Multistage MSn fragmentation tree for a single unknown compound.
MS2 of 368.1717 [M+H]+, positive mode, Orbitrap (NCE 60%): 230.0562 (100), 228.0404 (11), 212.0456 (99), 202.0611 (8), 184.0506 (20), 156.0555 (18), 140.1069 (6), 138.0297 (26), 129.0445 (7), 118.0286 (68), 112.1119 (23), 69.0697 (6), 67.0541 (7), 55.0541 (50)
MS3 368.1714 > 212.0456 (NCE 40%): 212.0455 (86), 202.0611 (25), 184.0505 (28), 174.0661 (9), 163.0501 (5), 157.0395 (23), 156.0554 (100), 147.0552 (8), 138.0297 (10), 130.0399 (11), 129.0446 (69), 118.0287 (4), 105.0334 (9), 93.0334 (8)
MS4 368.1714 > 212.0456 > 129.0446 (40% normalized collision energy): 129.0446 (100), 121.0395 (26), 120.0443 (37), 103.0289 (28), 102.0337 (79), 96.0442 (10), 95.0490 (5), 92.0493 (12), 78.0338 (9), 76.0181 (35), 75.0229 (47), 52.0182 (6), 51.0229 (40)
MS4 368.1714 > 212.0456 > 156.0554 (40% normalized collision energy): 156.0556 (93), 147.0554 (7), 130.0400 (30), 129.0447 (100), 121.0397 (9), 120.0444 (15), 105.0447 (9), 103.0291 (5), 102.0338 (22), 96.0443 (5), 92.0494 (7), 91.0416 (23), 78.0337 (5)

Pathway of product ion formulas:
C19H22N5O3+ -(C8H16N2O)-> C11H6N3O2+ -(C2O2)-> C9H6N3+
Q: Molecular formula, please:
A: C19H21N5O3
Q: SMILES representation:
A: CC1CCCCCN1C(=O)c1cc(-c2ccco2)n2cnc(C(N)=O)c2n1
